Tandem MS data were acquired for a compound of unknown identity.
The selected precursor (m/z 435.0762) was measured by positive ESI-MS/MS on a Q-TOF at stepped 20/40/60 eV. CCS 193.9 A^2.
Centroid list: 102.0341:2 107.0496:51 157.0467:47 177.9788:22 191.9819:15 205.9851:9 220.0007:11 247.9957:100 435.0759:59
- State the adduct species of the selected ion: [M+H]+
- Formula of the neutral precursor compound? C19H16F2N4O2S2
- Molecular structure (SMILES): CN(Cc1ccc(OC(F)F)cc1)C(=O)CSc1nnc2sc3ccccc3n12
